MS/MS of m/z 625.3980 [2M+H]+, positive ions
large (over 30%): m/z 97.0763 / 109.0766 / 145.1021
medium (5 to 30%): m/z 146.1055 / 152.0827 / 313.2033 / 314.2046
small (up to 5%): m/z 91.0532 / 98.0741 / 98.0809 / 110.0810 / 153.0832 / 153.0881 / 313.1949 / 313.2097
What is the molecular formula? C18H24N4O. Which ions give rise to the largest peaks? 313.2033 C18H25N4O+; 152.0827 C7H10N3O+; 145.1021 C11H13+; 109.0766 C6H9N2+; 97.0763 C5H9N2+. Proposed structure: Cc1ccc2c(c1)C(NC(=O)NCc1cnn(C)c1C)C(C)C2. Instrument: Bruker timsTOF Pro 2. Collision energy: 60 eV. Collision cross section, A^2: 254.5.
